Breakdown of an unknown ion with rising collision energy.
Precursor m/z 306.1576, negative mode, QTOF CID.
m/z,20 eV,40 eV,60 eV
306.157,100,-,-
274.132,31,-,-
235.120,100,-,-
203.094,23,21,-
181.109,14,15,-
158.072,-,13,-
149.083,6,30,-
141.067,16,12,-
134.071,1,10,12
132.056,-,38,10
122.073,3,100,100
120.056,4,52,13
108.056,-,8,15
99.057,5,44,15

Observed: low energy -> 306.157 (C14H20N5O3-) base peak; high energy -> 122.073 (C6H8N3-) base peak.
adduct: [M-H]-
fragments: 274.132 C13H16N5O2-, 235.120 C11H15N4O2-, 203.094 C10H11N4O-, 181.109 C8H13N4O-, 149.083 C7H9N4-, 141.067 C6H9N2O2-, 134.071 C7H8N3-, 132.056 C7H6N3-
formula: C14H21N5O3
smiles: COC1CC(c2nc(C)n[nH]2)N(C(=O)C2CN(C(C)=O)C2)C1
